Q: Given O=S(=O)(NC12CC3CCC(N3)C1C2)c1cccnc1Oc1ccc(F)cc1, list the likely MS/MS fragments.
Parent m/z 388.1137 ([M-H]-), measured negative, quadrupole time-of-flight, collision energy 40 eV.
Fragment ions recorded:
strong (>30%): 111.025 [C6H4FO-] 188.051 202.067
medium (5-30%): 63.961 [O2S-] 201.059 216.086 388.113 [C19H19FN3O3S-]
weak (<5%): 94.033 109.020 188.091
Ion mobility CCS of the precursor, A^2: 187.2
